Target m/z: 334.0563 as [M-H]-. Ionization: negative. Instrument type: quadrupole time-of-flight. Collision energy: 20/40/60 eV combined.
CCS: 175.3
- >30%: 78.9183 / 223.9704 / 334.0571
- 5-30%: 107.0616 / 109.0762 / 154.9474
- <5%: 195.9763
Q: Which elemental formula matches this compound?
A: C15H18BrN3O
Q: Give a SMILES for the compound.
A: CC(NC(=O)N1CCC(C#N)CC1)c1ccc(Br)cc1
Q: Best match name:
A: N-[1-(4-bromophenyl)ethyl]-4-cyanopiperidine-1-carboxamide
